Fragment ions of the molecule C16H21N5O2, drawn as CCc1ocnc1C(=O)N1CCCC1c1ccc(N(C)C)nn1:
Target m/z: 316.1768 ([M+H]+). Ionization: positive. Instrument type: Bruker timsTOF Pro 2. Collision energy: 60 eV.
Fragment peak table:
ms2:
  77.039: 22
  79.054: 14
  82.065: 11
  91.055: 37
  92.050: 8
  93.058: 13
  104.050: 13
  106.066: 29
  116.050: 17
  117.057: 17
  124.040: 34
  131.062: 60
  132.074: 100
  146.072: 27
  160.088: 54
  161.096: 64
  174.104: 16
  176.119: 30
